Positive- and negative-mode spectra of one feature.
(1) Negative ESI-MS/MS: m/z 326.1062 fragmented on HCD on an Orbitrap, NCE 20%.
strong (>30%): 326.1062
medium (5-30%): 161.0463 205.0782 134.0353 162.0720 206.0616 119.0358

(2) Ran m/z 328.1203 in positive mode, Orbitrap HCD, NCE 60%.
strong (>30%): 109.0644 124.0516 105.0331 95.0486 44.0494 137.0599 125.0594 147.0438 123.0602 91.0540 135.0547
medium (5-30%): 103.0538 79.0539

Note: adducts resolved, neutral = 327.1135 from 326.1062 as [M-H]-; 327.1130 from 328.1203 as [M+H]+.
formula	C15H21NO5S
fragments	from the [M-H]- precursor, 205.0782 C8H15NO3S-
smiles	COc1ccc(OCC(=O)N(C)C2(C)CCS(=O)(=O)C2)cc1
